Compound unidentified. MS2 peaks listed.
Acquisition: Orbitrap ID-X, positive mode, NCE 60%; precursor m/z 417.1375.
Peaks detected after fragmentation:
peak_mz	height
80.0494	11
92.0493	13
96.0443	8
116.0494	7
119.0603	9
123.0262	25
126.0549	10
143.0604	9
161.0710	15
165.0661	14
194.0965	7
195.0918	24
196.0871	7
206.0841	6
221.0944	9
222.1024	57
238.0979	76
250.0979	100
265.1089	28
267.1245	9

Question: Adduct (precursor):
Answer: [M+H]+
Question: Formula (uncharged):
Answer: C23H20N4O2S
Question: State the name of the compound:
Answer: 2-phenyl-7-[2-(phenylsulfanyl)acetyl]-5,6,7,8-tetrahydropyrazolo[1,5-a]pyrido[4,3-d]pyrimidin-9(1H)-one
Question: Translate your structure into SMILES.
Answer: O=C(CSc1ccccc1)N1CCc2nc3cc(-c4ccccc4)[nH]n3c(=O)c2C1
